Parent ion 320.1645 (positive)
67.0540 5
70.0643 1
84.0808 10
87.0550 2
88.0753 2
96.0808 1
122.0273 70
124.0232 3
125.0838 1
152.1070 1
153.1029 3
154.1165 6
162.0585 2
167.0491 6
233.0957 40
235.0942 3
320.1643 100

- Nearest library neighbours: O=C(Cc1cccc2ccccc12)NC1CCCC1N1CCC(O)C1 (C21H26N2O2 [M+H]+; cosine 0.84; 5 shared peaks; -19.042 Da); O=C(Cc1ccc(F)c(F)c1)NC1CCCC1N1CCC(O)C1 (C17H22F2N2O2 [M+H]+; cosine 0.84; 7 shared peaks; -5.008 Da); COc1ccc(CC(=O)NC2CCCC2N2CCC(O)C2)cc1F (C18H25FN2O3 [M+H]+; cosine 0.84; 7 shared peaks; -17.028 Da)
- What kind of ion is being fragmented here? [M+H]+
- Determine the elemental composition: C13H25N3O4S
- Which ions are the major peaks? 233.0957 C9H17N2O3S+, 153.1029 C8H13N2O+, 122.0273 C3H8NO2S+, 84.0808 C5H10N+, 67.0540 C5H7+
- Assigned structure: O=C(CN(C)S(C)(=O)=O)NC1CCCC1N1CCC(O)C1
- Proper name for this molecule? N-[(1R,2S)-2-(3-hydroxypyrrolidin-1-yl)cyclopentyl]-2-(N-methylmethanesulfonamido)acetamide
- Which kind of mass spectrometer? Bruker timsTOF Pro 2
- Energy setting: 20/40/60 eV combined
- CCS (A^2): 169.4
